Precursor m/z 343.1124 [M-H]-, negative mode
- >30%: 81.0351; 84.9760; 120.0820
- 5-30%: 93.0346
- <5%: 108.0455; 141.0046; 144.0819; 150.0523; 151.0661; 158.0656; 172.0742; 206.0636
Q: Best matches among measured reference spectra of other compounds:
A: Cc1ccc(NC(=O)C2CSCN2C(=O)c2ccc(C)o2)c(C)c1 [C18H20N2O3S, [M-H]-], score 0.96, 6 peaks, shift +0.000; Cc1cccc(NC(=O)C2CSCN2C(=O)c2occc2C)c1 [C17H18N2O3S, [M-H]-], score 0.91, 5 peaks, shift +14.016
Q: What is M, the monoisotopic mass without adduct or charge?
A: 344.1195
Q: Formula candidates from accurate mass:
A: C18H20N2O3S (+0.6 ppm), C18H20F4S (-7.3 ppm), C17H23Cl2FN2 (-7.4 ppm); 79 CHNOPSFCl formulas within 10 ppm
Q: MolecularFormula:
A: C18H20N2O3S
Q: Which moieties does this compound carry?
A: amide; thioether; benzene ring; furan
Q: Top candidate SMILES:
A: Cc1ccc(C(=O)N2CSCC2C(=O)Nc2cccc(C)c2C)o1
Q: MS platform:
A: Bruker timsTOF Pro 2
Q: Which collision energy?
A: 60 eV
Q: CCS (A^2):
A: 184.0
